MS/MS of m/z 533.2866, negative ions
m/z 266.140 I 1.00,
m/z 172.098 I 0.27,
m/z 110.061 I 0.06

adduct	[2M-H]-
neutral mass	267.1471
formula	C14H21NO4
fragments	266.140 C14H20NO4-, 172.098 C8H14NO3-, 110.061 C6H8NO-
smiles	O=C(C=C1CCC1)NCC(C(=O)O)C1CCOCC1
instrument	Bruker timsTOF Pro 2
collision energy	20/40/60 eV combined
ccs	230.2
